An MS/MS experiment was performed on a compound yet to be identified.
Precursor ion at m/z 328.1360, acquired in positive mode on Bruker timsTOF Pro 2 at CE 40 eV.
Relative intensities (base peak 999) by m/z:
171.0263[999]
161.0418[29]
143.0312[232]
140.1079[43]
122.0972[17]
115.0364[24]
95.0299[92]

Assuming [M+H]+, subtracting the adduct gives 328.1360 - 1.0073 = 327.1287 Da for the neutral.
Accurate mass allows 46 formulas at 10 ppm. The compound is C16H19F2NO4 (+1.6 ppm, 7 rings plus double bonds).
With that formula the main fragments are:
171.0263 C8H5F2O2+, loss of C8H15NO2
143.0312 C7H5F2O+, loss of C9H15NO3
140.1079 C8H14NO+, loss of C8H6F2O3
Verdict: O=C(O)CCC1CCCCN1C(=O)c1cccc(OC(F)F)c1 (formula C16H19F2NO4).
